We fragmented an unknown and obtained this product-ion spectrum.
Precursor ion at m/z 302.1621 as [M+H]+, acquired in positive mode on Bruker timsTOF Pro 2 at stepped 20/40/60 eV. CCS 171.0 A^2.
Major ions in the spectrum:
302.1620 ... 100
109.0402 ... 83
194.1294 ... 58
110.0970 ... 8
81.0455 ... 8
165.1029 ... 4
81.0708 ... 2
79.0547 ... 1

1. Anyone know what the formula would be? C15H19N5O2
2. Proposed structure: Cc1noc(C23CCCC2CN(C(=O)c2c[nH]c(C)n2)C3)n1
